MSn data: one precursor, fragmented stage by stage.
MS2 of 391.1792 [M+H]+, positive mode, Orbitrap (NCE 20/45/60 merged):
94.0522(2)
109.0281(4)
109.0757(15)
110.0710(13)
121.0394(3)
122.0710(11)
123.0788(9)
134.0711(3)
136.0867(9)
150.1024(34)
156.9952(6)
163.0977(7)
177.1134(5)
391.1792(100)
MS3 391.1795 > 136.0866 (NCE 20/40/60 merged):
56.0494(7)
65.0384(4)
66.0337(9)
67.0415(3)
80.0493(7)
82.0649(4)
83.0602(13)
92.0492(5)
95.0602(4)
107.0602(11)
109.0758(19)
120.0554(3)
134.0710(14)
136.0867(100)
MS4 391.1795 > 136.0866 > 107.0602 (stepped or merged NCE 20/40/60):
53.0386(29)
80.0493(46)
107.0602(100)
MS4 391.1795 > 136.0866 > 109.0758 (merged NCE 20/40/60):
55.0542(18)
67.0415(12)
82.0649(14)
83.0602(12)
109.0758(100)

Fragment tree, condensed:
C19H27N4O3S+ -(C12H17NO3S)-> C7H10N3+ -(CH3N)-> C6H7N2+
C19H27N4O3S+ -(C12H17NO3S)-> C7H10N3+ -(CHN)-> C6H9N2+
1. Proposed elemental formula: C19H26N4O3S
2. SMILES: CCCCOc1ccc(S(=O)(=O)N2CCN(c3ncncc3C)CC2)cc1
